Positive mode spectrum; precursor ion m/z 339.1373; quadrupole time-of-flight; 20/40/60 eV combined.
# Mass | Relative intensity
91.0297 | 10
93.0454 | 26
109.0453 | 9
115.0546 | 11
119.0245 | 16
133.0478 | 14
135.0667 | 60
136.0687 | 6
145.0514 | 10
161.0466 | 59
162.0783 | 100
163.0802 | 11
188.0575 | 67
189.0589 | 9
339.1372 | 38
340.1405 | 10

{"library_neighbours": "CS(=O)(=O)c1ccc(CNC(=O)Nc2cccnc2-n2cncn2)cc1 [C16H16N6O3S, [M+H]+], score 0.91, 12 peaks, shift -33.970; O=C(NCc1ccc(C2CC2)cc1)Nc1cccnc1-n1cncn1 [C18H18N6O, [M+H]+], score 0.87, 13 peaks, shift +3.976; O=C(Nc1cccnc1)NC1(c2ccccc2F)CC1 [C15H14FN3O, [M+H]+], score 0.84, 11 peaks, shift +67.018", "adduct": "[M+H]+", "candidate_formulas": "C24H18O2 (-1.9 ppm), C17H15FN6O (+2.6 ppm), C13H21ClF2N4O2 (-6.2 ppm), C8H18F4N6O4 (-7.5 ppm); 69 CHNOPSFCl formulas within 10 ppm", "formula": "C17H15FN6O", "smiles": "c1(C2CC2NC(=O)Nc2cccnc2-n2cncn2)ccc(F)cc1"}
